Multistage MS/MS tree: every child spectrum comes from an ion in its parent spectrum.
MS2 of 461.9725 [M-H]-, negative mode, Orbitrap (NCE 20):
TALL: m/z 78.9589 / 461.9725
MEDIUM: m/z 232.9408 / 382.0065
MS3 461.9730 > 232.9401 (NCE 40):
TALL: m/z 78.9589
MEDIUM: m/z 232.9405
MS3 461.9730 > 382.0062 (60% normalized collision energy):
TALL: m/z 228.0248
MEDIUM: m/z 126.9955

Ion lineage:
C15H8ClF6NO5P- -(CHClO2)-> C14H7F6NO3P-
FORMULA	C15H9ClF6NO5P
SMILES	O=C(Nc1cc(C(F)(F)F)cc(C(F)(F)F)c1)c1cc(Cl)ccc1OP(=O)(O)O
